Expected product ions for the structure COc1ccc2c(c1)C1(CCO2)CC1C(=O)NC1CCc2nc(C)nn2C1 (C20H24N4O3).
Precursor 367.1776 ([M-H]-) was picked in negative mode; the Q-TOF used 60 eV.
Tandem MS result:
199.0397(75)
174.0686(999)
173.0611(319)
172.0539(65)
159.0459(906)
158.0394(27)
158.0360(36)
157.0636(26)
155.0493(62)
133.0305(32)
Collision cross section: 196.8
